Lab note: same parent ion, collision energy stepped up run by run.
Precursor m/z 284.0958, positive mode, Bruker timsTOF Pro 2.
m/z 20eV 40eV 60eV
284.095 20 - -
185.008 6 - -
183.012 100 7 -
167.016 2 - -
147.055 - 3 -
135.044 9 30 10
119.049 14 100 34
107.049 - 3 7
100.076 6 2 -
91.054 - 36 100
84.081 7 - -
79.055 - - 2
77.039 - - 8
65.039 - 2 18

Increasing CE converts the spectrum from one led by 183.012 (C8H7O3S+) to one led by 91.054 (C7H7+).
Adduct	[M+H]+
Fragments	183.012 C8H7O3S+, 119.049 C8H7O+, 91.054 C7H7+, 65.039 C5H5+
Formula	C13H17NO4S
Smiles	CC1CN(S(=O)(=O)c2ccc3c(c2)CCO3)CCO1
